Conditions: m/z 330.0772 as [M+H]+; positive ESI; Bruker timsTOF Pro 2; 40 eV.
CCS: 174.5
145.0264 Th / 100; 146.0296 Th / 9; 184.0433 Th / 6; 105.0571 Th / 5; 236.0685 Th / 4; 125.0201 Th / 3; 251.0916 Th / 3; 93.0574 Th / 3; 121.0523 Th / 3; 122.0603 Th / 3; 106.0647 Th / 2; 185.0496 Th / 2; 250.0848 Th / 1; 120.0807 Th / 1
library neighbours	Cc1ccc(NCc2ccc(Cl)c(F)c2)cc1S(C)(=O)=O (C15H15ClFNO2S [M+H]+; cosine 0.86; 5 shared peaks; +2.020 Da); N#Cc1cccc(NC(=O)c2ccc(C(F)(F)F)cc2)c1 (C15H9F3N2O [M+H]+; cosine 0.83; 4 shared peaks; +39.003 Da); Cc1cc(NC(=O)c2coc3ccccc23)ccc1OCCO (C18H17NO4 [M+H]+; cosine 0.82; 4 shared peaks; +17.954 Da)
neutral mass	329.0697
candidate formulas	C15H14F3NO2S (+0.6 ppm), C18H8FN5O (-4.1 ppm), C10H12ClF4N5O (+9.9 ppm); 79 CHNOPSFCl formulas within 10 ppm
formula	C15H14F3NO2S
fragments	236.0685 C13H9F3N+, 184.0433 C8H10NO2S+, 145.0264 C7H4F3+, 125.0201 C7H3F2+, 105.0571 C7H7N+
smiles	Cc1ccc(NCc2cc(F)c(F)c(F)c2)cc1S(C)(=O)=O
name	3-methanesulfonyl-4-methyl-N-[(3,4,5-trifluorophenyl)methyl]aniline
